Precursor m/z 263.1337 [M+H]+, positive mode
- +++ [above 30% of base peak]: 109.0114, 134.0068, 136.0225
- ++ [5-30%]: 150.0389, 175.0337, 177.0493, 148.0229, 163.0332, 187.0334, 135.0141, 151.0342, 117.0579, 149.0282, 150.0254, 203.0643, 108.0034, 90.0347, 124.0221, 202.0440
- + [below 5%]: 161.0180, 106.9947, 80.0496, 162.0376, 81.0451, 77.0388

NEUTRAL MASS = 262.1252
CANDIDATE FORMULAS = C14H24Cl2 (+3.5 ppm), C13H18N4S (+4.6 ppm), C9H18N4O5 (-4.9 ppm), C11H20FN2O2P (+6.8 ppm); 13 CHNOPSFCl formulas within 10 ppm
FORMULA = C13H18N4S
PRECURSOR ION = C13H19N4S+
SMILES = C(N)CN1CCN(c2nc3ccccc3s2)CC1
INSTRUMENT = Bruker timsTOF Pro 2
COLLISION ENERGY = 60 eV
